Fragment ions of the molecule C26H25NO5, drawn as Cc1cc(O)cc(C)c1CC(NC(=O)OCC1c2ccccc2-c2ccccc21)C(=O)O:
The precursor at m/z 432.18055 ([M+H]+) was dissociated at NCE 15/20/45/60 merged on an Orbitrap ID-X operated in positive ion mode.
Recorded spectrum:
88.07551, 4;
119.07251, 7;
119.08495, 8;
123.07995, 7;
135.07968, 5;
147.07994, 28;
151.07491, 33;
164.10674, 14;
178.07730, 39;
179.08530, 100;
193.08582, 71;
208.09682, 7;
210.11254, 57;
345.09001, 6;
388.19046, 4
